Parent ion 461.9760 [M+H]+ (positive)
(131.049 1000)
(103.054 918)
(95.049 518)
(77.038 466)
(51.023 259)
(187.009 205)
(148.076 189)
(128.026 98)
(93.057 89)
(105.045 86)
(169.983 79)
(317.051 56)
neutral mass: 460.9690
formula: C18H15Cl4N3OS
diagnostic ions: 77.038 = phenyl
class: Phenylpropanoids and polyketides > Cinnamic acids and derivatives > Cinnamic acid amides
smiles: O=C(C=Cc1ccccc1)NC(NC(=S)Nc1ccc(Cl)cc1)C(Cl)(Cl)Cl
instrument: Orbitrap ID-X, MSn scans merged into one pseudo-MS2
collision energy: merged NCE 15/20/40/60
